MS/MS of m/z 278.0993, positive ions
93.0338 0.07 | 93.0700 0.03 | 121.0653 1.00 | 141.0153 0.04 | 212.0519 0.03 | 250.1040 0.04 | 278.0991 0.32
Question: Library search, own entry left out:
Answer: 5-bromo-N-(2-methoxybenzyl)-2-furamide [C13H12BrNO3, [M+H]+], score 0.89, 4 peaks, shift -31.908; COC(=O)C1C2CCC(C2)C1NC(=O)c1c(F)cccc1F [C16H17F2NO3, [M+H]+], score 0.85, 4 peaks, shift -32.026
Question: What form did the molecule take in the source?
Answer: [M+H-CH3OH]+
Question: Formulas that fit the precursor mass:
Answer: C11H15N7O4 (-1.0 ppm), C7H19F3N5O3P (+1.5 ppm), C16H17F2NO3 (+1.9 ppm), C10H19N3O8 (+3.3 ppm); 34 CHNOPSFCl formulas within 10 ppm
Question: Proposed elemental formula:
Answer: C16H17F2NO3
Question: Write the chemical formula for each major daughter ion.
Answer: 250.1040 C14H14F2NO+; 212.0519 C10H8F2NO2+; 141.0153 C7H3F2O+; 121.0653 C8H9O+; 93.0338 C6H5O+
Question: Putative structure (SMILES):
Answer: C12CCC(C1)C(C(=O)OC)C2NC(=O)c1cccc(F)c1F
Question: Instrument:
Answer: Bruker timsTOF Pro 2
Question: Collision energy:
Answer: 20 eV
Question: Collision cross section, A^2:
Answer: 156.1
